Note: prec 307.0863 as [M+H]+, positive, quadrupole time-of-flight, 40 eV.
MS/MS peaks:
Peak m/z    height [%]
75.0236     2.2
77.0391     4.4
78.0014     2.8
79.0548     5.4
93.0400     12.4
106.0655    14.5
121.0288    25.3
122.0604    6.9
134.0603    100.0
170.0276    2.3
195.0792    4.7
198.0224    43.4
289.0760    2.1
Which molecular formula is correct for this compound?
C13H14N4O3S
Can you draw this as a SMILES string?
CNS(=O)(=O)c1ccc(C(=O)NCc2ncccn2)cc1
Putative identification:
4-(methylsulfamoyl)-N-[(pyrimidin-2-yl)methyl]benzamide
